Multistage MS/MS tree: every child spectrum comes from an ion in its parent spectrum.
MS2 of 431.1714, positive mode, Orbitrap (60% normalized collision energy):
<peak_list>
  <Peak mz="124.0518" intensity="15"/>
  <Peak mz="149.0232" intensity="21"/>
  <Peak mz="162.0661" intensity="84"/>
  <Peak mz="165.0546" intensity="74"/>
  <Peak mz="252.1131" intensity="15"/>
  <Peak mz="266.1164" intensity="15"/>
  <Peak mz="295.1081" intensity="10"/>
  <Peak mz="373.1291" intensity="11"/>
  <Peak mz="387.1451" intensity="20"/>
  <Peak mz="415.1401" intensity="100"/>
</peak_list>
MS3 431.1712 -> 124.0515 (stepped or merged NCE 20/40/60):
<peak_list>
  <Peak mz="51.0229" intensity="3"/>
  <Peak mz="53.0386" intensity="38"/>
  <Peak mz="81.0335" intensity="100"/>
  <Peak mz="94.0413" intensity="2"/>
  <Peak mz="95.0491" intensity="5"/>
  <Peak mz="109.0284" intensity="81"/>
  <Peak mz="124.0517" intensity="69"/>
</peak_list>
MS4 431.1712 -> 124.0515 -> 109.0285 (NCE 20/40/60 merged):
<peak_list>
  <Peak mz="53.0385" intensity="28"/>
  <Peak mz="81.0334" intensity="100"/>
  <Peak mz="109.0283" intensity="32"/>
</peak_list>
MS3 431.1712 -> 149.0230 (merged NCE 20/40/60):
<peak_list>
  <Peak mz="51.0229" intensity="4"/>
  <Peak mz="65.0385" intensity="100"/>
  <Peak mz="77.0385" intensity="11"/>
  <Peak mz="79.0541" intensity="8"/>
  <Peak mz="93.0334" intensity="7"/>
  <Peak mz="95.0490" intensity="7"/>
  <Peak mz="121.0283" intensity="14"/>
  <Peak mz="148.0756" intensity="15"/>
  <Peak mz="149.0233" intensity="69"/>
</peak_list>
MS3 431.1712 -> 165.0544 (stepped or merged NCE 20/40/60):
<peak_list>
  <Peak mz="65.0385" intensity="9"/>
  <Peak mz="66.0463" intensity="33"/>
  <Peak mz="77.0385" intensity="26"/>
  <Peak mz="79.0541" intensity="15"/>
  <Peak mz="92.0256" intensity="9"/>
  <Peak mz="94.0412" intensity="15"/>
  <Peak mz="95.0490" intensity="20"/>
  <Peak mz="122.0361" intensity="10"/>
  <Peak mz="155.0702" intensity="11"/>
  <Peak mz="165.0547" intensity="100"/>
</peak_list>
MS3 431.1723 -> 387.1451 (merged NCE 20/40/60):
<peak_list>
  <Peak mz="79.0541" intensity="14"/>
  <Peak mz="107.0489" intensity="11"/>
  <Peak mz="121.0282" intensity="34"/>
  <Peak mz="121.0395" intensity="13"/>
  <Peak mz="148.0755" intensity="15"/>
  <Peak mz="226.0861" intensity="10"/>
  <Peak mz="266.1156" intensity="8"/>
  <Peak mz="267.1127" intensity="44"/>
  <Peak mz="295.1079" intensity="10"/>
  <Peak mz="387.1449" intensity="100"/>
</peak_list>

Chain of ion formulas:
C24H23N4O4+ -(C17H15N4O2)-> C7H8O2+ -(CH3)-> C6H5O2+
C24H23N4O4+ -(C16H18N4O)-> C8H5O3+
C24H23N4O4+ -(C15H14N4O)-> C9H9O3+
C24H23N4O4+ -(C2H4O)-> C22H19N4O3+
Question: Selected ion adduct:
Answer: [M+H]+
Question: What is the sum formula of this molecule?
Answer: C24H22N4O4
Question: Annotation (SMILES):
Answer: COc1ccc(C(=O)Nc2ccc(-n3c(C)nc4ncccc4c3=O)cc2C)cc1OC
